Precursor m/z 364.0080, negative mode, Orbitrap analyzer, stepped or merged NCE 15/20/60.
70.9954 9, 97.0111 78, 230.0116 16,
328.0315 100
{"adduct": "[M+Cl]-", "neutral_mass": "329.0390", "formula": "C16H12ClN3OS", "fragments": "328.0315 C16H11ClN3OS-; 230.0116 C11H5ClN3O-; 97.0111 C5H5S-", "neutral_losses": "ClH (hydrogen chloride) to 328.0315", "groups": "amide, benzene ring, thiophene, pyrimidine, aryl chloride", "smiles": "Cc1ccsc1C(=O)Nc1cnc(-c2ccc(Cl)cc2)nc1"}
